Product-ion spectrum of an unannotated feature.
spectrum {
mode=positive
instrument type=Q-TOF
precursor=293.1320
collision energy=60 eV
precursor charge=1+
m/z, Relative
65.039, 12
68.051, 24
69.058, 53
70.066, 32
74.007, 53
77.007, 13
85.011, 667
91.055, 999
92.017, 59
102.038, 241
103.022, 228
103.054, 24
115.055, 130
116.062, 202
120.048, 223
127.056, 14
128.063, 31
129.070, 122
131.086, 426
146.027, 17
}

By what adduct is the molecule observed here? [M+H]+. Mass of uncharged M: 292.1245. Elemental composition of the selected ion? C15H21N2O2S+. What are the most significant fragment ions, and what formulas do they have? 131.086 C10H11+, 120.048 C4H10NOS+, 116.062 C9H8+, 115.055 C9H7+, 103.022 C4H7OS+, 102.038 C4H8NS+, 91.055 C7H7+, 85.011 C4H5S+. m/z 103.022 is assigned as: C4H7OS+. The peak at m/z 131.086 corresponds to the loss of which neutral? C5H10N2O2S. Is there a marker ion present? 91.055 = benzyl/tropylium. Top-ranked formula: C15H20N2O2S. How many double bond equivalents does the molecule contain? 7. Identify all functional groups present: urea; benzene ring. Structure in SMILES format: CC1c2ccccc2CC1NC(=O)NC1CCS(=O)C1.
